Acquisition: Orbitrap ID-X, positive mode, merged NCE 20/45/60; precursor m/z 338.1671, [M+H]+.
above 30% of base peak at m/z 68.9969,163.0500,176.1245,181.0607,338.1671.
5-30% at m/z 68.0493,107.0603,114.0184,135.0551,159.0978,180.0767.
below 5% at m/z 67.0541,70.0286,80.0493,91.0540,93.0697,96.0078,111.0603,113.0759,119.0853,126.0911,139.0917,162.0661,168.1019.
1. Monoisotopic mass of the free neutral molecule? 337.1602
2. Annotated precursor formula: C17H22F2N3O2+
3. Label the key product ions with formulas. 180.0767 C8H10N3O2+, 176.1245 C9H16F2N+, 163.0500 C8H7N2O2+, 159.0978 C9H13F2+, 135.0551 C7H7N2O+, 107.0603 C6H7N2+, 93.0697 C7H9+, 68.0493 C4H6N+
4. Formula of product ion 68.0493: C4H6N+
5. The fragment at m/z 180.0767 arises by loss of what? C9H12F2
6. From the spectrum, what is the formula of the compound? C17H21F2N3O2
7. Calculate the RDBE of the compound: 8
8. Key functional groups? amide; piperidine; pyrrolidine; pyrimidine
9. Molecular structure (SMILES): O=C(c1cnc(C2CC2)[nH]c1=O)N1C2CCC1CC(CC(F)F)C2
